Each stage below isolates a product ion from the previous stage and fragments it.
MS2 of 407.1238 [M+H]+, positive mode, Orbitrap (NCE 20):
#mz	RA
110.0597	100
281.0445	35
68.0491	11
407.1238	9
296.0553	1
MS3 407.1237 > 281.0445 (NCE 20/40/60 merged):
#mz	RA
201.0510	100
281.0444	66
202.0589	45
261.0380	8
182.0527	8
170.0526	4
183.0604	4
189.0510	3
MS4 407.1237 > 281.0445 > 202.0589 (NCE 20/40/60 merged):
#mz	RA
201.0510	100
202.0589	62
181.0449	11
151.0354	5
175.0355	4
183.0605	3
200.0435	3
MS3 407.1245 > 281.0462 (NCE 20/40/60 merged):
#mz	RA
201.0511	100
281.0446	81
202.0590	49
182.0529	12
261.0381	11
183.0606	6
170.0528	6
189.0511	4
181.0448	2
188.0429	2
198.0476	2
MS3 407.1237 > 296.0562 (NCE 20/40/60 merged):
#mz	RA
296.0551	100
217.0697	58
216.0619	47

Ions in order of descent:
C20H21F2N2O3S+ -(C6H10N2O)-> C14H11F2O2S+ -(CH3O2S)-> C13H8F2+
C20H21F2N2O3S+ -(C6H9NO)-> C14H12F2NO2S+
{"formula": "C20H20F2N2O3S", "smiles": "Cc1noc(C)c1CNC(c1cccc(S(C)(=O)=O)c1)c1cc(F)ccc1F"}
